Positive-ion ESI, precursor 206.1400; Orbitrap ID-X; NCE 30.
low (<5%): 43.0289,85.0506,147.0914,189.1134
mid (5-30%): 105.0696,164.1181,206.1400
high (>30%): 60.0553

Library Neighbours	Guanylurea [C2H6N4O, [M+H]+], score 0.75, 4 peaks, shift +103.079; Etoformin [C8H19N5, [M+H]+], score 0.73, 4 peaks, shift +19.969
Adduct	[M+H]+
Candidate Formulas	C10H15N5 (-0.1 ppm)
Formula	C10H15N5
Fragments	105.0696 C8H9+, 60.0553 CH6N3+, 43.0289 CH3N2+
Class	Guanidines
Smiles	NC(N)=NC(N)=NCCc1ccccc1
Name	Phenformin
